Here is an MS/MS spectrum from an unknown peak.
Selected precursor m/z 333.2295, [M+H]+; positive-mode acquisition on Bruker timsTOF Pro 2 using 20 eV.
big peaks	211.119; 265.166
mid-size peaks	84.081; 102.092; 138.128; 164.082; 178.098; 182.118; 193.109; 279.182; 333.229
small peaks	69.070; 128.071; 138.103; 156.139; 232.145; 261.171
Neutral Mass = 332.2212
Fragments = 279.182 C14H23N4O2+, 265.166 C13H21N4O2+, 211.119 C9H15N4O2+, 182.118 C10H16NO2+, 164.082 C8H10N3O+, 138.128 C9H16N+, 102.092 C5H12NO+, 84.081 C5H10N+
Diagnostic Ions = 84.081 = tetrahydropyridinium (piperidine type)
Formula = C18H28N4O2
Smiles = c1(NC(=O)N2CCCC(OCC3CC3)C2)cnn(C(C)C2CC2)c1
